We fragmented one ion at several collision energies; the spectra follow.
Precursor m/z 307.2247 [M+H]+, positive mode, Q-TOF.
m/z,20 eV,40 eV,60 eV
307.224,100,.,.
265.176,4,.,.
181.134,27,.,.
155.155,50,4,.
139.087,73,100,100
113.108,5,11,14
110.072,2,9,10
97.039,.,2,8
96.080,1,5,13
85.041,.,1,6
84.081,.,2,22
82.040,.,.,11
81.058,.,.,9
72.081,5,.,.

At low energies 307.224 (C15H27N6O+) dominates the spectrum; 139.087 (C7H11N2O+) does so at high energies.
Q: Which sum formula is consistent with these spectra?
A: C15H26N6O
Q: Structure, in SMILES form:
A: C1C(N2CCCC2)CC(C)N1C(=O)NCc1cnn(CC)n1
